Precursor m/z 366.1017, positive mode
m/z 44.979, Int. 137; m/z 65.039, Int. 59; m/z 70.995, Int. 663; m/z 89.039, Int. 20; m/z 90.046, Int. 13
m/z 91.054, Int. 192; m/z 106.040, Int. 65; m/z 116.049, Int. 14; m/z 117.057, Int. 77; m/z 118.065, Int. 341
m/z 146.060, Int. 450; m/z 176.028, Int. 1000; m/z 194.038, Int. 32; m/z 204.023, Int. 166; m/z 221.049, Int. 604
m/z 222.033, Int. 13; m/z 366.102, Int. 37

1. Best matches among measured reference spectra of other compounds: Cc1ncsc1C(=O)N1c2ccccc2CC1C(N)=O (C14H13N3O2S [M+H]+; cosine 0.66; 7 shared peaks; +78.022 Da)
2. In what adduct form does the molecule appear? [M+H]+
3. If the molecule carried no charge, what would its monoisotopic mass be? 365.0946
4. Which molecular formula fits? C18H15N5O2S
5. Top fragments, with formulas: 221.049 C9H9N4OS+, 204.023 C9H6N3OS+, 176.028 C8H6N3S+, 146.060 C9H8NO+, 118.065 C8H8N+, 117.057 C8H7N+, 91.054 C7H7+
6. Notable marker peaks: 91.054 = benzyl/tropylium
7. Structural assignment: O=C(Cc1csc(-c2ncccn2)n1)NCc1ccc2c(c1)CC(=O)N2
8. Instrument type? Orbitrap ID-X, MSn scans merged into one pseudo-MS2
9. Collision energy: stepped or merged NCE 15/20/40/60
